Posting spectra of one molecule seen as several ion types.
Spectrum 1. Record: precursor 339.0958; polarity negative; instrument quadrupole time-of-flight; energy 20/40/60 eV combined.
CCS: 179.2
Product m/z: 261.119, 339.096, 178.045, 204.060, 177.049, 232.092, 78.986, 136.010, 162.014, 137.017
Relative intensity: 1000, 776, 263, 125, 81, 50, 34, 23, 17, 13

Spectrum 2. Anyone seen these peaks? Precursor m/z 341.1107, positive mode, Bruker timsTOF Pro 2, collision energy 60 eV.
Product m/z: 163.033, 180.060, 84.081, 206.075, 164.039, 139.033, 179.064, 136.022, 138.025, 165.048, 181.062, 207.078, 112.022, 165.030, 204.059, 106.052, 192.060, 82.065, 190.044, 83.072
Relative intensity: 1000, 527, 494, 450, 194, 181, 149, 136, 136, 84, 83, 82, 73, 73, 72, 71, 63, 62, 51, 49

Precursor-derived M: 340.1031 from 339.0958 as [M-H]-; 340.1034 from 341.1107 as [M+H]+.
Based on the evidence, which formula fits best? C14H20N4O2S2
Annotate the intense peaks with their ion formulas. from the [M+H]+ precursor, 206.075 C10H12N3S+, 180.060 C8H10N3S+, 165.048 C8H9N2S+, 163.033 C8H7N2S+, 84.081 C5H10N+
What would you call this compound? N-{2,5-dimethylthieno[2,3-d]pyrimidin-4-yl}-1-methanesulfonylpiperidin-4-amine
Tentative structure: c1sc2nc(C)nc(NC3CCN(S(C)(=O)=O)CC3)c2c1C
